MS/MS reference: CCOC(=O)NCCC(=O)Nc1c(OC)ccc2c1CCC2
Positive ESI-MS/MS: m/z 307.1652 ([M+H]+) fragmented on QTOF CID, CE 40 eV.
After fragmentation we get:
ABUNDANT [over 30%]	98.024, 102.055
LESS ABUNDANT [5 to 30%]	70.029, 116.035, 144.066, 149.084, 164.107, 200.108, 205.096
LOW ABUNDANCE [up to 5%]	185.084
CCS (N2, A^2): 174.8
